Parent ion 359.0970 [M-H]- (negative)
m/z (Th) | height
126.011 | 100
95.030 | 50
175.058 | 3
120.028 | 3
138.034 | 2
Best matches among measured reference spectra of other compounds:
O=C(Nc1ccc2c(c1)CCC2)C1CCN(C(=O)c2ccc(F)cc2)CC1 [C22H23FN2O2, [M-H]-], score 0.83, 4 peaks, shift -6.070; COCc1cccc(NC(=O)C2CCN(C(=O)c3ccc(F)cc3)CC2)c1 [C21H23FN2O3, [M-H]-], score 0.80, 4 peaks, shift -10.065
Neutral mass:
360.1041
What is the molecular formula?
C19H18ClFN2O2
Top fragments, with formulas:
175.058 C11H8FO-, 126.011 C6H5ClN-, 95.030 C6H4F-
What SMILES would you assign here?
O=C(Nc1ccc(Cl)cc1)C1CCN(C(=O)c2ccc(F)cc2)CC1
Which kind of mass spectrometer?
Bruker timsTOF Pro 2
CE:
60 eV
Collision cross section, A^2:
191.0
